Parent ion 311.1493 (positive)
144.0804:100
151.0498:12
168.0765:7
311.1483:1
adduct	[M+H]+
formula	C17H18N4O2
fragments	168.0765 C7H10N3O2+; 151.0498 C7H7N2O2+; 144.0804 C10H10N+
rdbe	11
groups	amide, benzene ring, indole, pyrazole
smiles	c1nn2c(c1C(=O)NCc1ccc3[nH]c(C)cc3c1)OCCC2
instrument	Orbitrap ID-X
collision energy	20% (normalized)
